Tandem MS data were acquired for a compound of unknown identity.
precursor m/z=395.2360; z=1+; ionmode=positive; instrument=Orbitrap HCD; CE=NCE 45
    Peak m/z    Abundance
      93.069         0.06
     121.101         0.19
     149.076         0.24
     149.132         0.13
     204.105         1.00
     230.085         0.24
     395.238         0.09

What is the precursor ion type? [M+H]+. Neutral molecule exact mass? 394.2290. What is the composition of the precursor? C21H35N2O3S+. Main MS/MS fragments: 230.085 C10H16NO3S+; 204.105 C9H18NO2S+; 149.132 C11H17+; 121.101 C9H13+; 93.069 C7H9+. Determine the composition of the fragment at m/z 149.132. C11H17+. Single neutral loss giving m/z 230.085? C11H19N. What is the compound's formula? C21H34N2O3S. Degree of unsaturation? 6. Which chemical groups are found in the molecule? urea; piperidine. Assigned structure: O=C(NCC12CC3CC(CC(C3)C1)C2)N1CCC2(CC1)CCS(=O)(=O)CC2.
